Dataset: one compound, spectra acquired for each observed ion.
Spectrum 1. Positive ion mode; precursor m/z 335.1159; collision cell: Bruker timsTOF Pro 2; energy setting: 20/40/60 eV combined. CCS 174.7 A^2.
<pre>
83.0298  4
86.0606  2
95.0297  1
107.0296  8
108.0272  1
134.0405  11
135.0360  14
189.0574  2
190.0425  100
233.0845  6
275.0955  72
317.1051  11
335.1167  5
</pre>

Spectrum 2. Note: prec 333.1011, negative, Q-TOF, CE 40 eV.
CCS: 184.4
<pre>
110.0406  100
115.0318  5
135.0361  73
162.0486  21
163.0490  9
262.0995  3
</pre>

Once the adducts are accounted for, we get 334.1086 from 335.1159 as [M+H]+, 334.1084 from 333.1011 as [M-H]-.
Elemental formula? C15H15FN4O4
Product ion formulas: from the [M+H]+ precursor, 317.1051 C15H14FN4O3+; 275.0955 C13H12FN4O2+; 233.0845 C11H10FN4O+; 190.0425 C9H5FN3O+
Canonical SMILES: O=C(O)CC1COCCN1C(=O)c1cnn(-c2ccc(F)cc2)n1
